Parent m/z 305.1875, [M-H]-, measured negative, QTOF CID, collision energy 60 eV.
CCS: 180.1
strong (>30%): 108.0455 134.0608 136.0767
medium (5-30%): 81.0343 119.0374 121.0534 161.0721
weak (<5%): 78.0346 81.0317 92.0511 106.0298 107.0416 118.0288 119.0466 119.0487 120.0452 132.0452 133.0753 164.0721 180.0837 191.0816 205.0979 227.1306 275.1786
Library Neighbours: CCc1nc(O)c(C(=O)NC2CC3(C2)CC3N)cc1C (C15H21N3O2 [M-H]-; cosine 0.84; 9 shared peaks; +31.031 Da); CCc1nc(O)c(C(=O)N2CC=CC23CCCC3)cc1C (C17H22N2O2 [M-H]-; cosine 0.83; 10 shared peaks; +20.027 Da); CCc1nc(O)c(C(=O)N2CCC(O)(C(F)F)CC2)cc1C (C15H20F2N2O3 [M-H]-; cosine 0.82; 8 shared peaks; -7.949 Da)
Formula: C17H26N2O3
Rdbe: 6
Smiles: C(=O)(c1cc(C)c(CC)nc1O)N1CCC(CO)(CCC)C1
